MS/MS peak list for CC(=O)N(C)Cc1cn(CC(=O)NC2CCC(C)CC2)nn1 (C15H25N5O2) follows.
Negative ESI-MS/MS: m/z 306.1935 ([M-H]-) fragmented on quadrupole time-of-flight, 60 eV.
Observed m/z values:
m/z=153.0780 h=6 assignment=C6H9N4O- | m/z=135.0549 h=3 | m/z=111.0668 h=5 assignment=C4H7N4- | m/z=109.0402 h=3 assignment=C5H5N2O- | m/z=108.0319 h=6 | m/z=93.0462 h=7 | m/z=82.0302 h=4 assignment=C4H4NO- | m/z=72.0459 h=100 assignment=C3H6NO-
